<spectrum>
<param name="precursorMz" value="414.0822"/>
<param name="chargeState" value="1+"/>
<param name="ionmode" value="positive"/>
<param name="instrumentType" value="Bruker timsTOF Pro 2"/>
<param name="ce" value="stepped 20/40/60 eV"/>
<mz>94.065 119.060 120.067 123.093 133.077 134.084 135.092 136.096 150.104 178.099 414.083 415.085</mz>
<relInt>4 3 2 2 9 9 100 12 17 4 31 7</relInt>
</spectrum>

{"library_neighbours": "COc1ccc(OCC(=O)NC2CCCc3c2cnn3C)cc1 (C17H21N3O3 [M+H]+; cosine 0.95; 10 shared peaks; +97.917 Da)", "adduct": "[M+H]+", "formula": "C20H20BrN3O2", "fragments": "150.104 C8H12N3+, 135.092 C8H11N2+, 134.084 C8H10N2+", "groups": "amide; benzene ring; pyrazole; aryl bromide", "smiles": "C1(NC(=O)COc2ccc3ccccc3c2Br)CCCc2c1cnn2C", "name": "2-[(1-bromonaphthalen-2-yl)oxy]-N-(1-methyl-4,5,6,7-tetrahydro-1H-indazol-4-yl)acetamide"}
